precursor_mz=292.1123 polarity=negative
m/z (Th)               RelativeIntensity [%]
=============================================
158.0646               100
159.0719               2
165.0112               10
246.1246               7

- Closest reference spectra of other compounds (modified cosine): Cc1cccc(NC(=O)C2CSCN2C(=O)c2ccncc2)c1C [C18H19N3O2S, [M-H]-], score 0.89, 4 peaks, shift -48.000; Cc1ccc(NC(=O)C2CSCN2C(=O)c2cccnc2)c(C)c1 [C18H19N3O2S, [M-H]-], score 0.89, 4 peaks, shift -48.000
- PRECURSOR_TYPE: [M-H]-
- Monoisotopic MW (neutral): 293.1198
- Give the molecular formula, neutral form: C14H19N3O2S
- Exercise: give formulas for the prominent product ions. 246.1246 C13H16N3O2-, 165.0112 C7H5N2OS-, 158.0646 C7H12NOS-
- SMILES: CC(C)(C)NC(=O)C1CSCN1C(=O)c1ccncc1
- State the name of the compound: N-tert-butyl-3-(pyridine-4-carbonyl)-1,3-thiazolidine-4-carboxamide
- Instrument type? Bruker timsTOF Pro 2
- Which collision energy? 20 eV
- Collision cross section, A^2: 165.5
